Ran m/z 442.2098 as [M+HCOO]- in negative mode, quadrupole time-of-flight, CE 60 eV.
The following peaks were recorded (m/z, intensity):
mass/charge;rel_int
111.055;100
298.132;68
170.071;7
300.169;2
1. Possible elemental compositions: C21H27N5O3 (+0.5 ppm), C18H36FNO3S2 (-1.2 ppm), C14H33ClN7O2P (-1.5 ppm), C21H32FNO3S (+7.3 ppm); 55 CHNOPSFCl formulas within 10 ppm
2. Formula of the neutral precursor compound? C21H27N5O3
3. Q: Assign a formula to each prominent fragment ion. 298.132 C15H16N5O2-; 170.071 C10H8N3-; 111.055 C5H7N2O-
4. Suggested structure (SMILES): Cc1nn(C)c(OCC2CCCCO2)c1C(=O)NCc1ccc2cnn(C)c2c1
